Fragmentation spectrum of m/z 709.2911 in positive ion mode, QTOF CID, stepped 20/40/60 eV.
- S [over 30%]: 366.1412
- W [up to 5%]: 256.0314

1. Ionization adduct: [2M+Na]+
2. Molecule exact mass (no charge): 343.1508
3. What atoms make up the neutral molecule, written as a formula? C16H20F3N3O2
